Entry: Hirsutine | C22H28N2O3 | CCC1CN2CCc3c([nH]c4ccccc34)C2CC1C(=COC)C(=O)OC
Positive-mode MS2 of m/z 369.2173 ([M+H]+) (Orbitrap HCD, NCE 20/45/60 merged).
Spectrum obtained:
#质荷比	相对强度
56.049	6
75.044	6
84.080	6
95.049	3
110.096	7
115.039	3
117.070	3
129.054	3
130.065	3
144.081	57
158.096	5
170.096	11
171.101	3
199.123	3
226.144	9
238.144	8
251.155	2
298.144	3
337.191	3
369.217	100
